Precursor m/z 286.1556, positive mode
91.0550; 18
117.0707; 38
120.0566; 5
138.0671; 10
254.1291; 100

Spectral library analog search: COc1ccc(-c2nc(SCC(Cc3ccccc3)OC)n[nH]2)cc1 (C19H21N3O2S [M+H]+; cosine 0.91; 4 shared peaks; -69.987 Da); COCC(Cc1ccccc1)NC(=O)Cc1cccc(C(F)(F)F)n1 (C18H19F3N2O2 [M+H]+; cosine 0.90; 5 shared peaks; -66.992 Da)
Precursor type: [M+H]+
Composition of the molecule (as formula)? C16H19N3O2
Which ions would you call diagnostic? 91.0550 = benzyl/tropylium
Which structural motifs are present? amide, methoxy, benzene ring
Predicted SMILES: COCC(Cc1ccccc1)N(C)C(=O)c1cnccn1
MS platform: Bruker timsTOF Pro 2
Collision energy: 20 eV
CCS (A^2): 162.3
